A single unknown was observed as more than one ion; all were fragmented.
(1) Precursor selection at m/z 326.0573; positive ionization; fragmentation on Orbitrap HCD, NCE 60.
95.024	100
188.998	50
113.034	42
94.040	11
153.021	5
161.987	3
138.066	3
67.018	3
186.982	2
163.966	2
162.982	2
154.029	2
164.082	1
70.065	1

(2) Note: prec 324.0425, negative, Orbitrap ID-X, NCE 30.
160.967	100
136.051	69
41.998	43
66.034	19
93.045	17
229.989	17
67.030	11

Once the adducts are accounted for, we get 325.0500 from 326.0573 as [M+H]+, 325.0498 from 324.0425 as [M-H]-.
- Proposed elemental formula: C13H13Cl2N5O
- Assigned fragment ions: from the [M+H]+ precursor, 188.998 C7H7Cl2N2+, 153.021 C7H6ClN2+, 138.066 C6H8N3O+, 95.024 C4H3N2O+, 94.040 C4H4N3+
- Deduced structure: O=C(c1ccn[nH]1)N1CCN(c2ncc(Cl)cc2Cl)CC1
